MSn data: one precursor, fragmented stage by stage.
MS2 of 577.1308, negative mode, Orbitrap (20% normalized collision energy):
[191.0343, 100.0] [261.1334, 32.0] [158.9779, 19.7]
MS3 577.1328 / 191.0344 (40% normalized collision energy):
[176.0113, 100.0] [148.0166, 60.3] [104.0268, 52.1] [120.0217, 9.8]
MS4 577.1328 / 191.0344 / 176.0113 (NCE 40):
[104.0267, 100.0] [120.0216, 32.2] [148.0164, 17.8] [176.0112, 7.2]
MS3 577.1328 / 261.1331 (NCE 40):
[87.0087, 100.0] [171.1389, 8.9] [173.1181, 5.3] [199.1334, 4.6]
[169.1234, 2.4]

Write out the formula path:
C24H30ClO14-, minus C14H23ClO10 gives C10H7O4-, minus CH3 gives C9H4O4-
C24H30ClO14-, minus C12H9ClO8 gives C12H21O6-
Q: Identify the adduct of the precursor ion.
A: [M+Cl]-
Q: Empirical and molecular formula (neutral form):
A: C24H30O14
Q: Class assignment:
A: Phenylpropanoids and polyketides > Coumarins and derivatives > Coumarin glycosides
Q: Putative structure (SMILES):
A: OC1C(O)C(C)OC(OCC2OC(Oc3cc4oc(=O)ccc4cc3OC)C(O)C(OC(C)=O)C2O)C1O
